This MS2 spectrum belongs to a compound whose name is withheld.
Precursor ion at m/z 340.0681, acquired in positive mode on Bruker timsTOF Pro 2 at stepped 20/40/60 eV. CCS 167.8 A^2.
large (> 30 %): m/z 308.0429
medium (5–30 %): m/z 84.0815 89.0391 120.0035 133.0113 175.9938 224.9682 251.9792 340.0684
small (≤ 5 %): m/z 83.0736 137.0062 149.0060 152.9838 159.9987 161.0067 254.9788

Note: [M+H]+ assumed; M = 340.0681 - 1.0073 = 339.0608 Da.
Against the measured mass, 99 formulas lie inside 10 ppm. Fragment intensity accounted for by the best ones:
C10H12F3N5O3S -1.4 ppm, 98%
C13H11F2N5O2S +2.0 ppm, 100%
C15H17NO4S2 +2.7 ppm, 100%
C11H13F3N3O4P +3.7 ppm, 100%
Rather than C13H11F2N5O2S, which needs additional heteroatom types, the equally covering C15H17NO4S2 is selected (+2.7 ppm, RDBE 8).
Subformula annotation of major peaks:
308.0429 C14H14NO3S2+, loss of methanol (CH4O)
224.9682 C9H5O3S2+, loss of C6H13NO
175.9938 C9H4O2S+, loss of C6H14NO2S
133.0113 C8H5S+, loss of C7H13NO4S
84.0815 C5H10N+, loss of C10H8O4S2; tetrahydropyridinium (piperidine type)
Portions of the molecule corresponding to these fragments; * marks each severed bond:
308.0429 *C(=O)c1sc2ccccc2c1S(=O)(=O)N1CCCCC1
224.9682 *C(=O)c1sc2ccccc2c1S(*)(=O)=O
175.9938 *OC(=O)c1sc2ccccc2c1*
133.0113 *c1sc2ccccc2c1*
Taken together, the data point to COC(=O)c1sc2ccccc2c1S(=O)(=O)N1CCCCC1 (C15H17NO4S2).
